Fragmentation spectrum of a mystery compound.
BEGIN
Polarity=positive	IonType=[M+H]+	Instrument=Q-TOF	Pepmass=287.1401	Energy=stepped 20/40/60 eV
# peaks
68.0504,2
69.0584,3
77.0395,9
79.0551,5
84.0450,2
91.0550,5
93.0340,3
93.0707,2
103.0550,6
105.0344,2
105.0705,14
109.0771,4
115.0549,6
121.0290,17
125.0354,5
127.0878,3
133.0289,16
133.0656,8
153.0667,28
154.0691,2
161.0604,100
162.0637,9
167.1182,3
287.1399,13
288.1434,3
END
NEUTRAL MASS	286.1317
FORMULA	C16H18N2O3
SMILES	C=CCOc1ccccc1C(=O)N1CCC(O)(CC#N)C1
